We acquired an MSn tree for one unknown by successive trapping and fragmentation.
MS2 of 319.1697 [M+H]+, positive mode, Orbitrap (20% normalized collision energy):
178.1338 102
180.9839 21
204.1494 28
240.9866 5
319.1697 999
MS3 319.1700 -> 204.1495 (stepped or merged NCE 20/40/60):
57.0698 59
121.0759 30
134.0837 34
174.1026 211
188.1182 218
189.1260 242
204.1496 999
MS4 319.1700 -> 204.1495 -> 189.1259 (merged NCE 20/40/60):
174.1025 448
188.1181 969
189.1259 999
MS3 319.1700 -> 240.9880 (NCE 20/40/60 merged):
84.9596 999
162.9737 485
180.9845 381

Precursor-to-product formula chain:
C15H23N6S+ -(C3H5N3S)-> C12H18N3+ -(CH3)-> C11H15N3+
Formula	C15H22N6S
Smiles	Cc1nnc(N2CCN(c3ccc(C(C)(C)C)nn3)CC2)s1
